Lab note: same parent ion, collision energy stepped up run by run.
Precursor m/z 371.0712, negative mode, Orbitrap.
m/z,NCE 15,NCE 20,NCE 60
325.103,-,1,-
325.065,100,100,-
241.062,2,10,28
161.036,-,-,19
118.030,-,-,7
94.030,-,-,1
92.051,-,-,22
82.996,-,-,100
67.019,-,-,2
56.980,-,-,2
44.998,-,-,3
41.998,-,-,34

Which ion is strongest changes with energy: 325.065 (C17H13N2O3S-) at the low end, 82.996 (C4H3S-) at the high end.
1. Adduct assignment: [M+HCOO]-
2. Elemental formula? C17H14N2O3S
3. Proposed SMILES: O=C(NCc1ccco1)c1cccc(NC(=O)c2cccs2)c1
